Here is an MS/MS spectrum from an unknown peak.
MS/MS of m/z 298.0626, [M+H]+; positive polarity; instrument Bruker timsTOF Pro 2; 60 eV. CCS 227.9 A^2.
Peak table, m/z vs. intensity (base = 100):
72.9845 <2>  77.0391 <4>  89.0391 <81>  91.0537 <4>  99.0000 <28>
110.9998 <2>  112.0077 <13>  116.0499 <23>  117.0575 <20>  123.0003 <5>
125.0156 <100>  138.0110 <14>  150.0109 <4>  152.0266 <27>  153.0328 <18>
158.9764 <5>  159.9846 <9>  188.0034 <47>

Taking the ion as [M+H]+, the neutral mass is 298.0626 - 1.0073 = 297.0553 Da.
Formula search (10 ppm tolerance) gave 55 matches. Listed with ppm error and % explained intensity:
C12H13Cl2N5 +1.8 ppm, 94%
C10H12ClN7S -3.4 ppm, 96%
C10H9ClFN7O +4.1 ppm, 97%
Fragment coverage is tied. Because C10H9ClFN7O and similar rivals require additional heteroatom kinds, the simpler C12H13Cl2N5 is chosen (+1.8 ppm; RDBE 8).
MS2 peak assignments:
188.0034 C8H8Cl2N+, loss of C4H6N4
159.9846 C7H6Cl2+, loss of C5H8N5
158.9764 C7H5Cl2+, loss of C5H9N5
152.0266 C8H7ClN+, loss of C4H7ClN4
138.0110 C7H5ClN+, loss of C5H9ClN4
125.0156 C7H6Cl+, loss of C5H8ClN5; chlorobenzyl
117.0575 C8H7N+, loss of C4H7Cl2N4
116.0499 C8H6N+, loss of C4H8Cl2N4
89.0391 C7H5+, loss of C5H9Cl2N5
Structural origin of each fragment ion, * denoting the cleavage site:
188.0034 *CNc1cc(Cl)c(C)cc1Cl
159.9846 *c1cc(Cl)c(C)cc1Cl
158.9764 *c1cc(Cl)c(C)cc1Cl
Result: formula C12H13Cl2N5, SMILES Cc1cc(Cl)c(NCc2nnnn2C2CC2)cc1Cl
